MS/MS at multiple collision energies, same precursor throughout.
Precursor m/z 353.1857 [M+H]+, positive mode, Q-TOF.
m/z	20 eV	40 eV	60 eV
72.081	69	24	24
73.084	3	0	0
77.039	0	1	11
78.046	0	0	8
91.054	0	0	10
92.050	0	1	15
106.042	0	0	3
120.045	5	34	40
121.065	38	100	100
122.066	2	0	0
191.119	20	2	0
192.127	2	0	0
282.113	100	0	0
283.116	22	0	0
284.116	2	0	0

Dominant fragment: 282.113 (C17H16NO3+) at low energy, 121.065 (C8H9O+) at high energy.
fragments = 282.113 C17H16NO3+, 191.119 C11H15N2O+, 121.065 C8H9O+, 120.045 C7H6NO+, 92.050 C6H6N+, 77.039 C6H5+, 72.081 C4H10N+
formula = C21H24N2O3
name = 3-(4-methoxyphenyl)-N-[2-(pyrrolidine-1-carbonyl)phenyl]propanamide
smiles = COc1ccc(CCC(=O)Nc2ccccc2C(=O)N2CCCC2)cc1
